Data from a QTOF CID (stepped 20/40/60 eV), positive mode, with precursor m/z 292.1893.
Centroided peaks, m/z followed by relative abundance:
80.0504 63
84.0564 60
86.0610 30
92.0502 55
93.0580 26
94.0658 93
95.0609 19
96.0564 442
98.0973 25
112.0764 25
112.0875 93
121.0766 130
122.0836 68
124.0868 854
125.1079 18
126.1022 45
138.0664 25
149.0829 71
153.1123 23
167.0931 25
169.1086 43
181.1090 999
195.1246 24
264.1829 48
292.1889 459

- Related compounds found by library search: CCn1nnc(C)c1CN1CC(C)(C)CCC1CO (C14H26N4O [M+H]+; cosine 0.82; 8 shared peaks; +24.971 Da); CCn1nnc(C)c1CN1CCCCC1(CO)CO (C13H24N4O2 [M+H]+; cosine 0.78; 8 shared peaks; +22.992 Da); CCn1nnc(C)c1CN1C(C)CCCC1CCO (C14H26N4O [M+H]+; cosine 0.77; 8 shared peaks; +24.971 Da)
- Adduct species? [M+H]+
- Identify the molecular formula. C13H21N7O
- Anyone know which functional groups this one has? methoxy, tertiary amine, pyrrolidine
- Write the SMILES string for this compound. CCn1nnc(C)c1CN1CC(OC)C(c2c[nH]nn2)C1
